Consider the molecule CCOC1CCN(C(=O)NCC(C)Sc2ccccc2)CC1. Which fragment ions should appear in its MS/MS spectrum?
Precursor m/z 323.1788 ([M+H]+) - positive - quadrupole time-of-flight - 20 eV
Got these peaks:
>30% | 84.0816 [C5H10N+]	128.0710 [C6H10NO2+]	130.1230 [C7H16NO+]	151.0580 [C9H11S+]	156.1024 [C8H14NO2+]	213.1603 [C11H21N2O2+]
5-30% | 112.1124 [C7H14N+]	123.0268 [C7H7S+]	149.0425 [C9H9S+]	277.1377 [C15H21N2OS+]	323.1791 [C17H27N2O2S+]
<5% | 167.1190 [C9H15N2O+]
CCS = 180.1
